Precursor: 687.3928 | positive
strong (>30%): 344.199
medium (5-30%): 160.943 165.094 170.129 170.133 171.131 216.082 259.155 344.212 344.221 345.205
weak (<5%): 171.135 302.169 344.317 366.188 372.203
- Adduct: [2M+H]+
- Top-ranked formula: C16H29N3O3S
- Write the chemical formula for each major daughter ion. 344.199 C16H30N3O3S+, 170.129 C8H16N3O+
- What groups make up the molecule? sulfonamide; urea; piperidine
- Assigned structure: CC1CCCC(CS(=O)(=O)N2CCCC(N3CCNC3=O)C2)C1
- Compound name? 1-{1-[(3-methylcyclohexyl)methanesulfonyl]piperidin-3-yl}imidazolidin-2-one
- Instrument: Bruker timsTOF Pro 2
- Energy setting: 60 eV
- CCS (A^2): 269.5
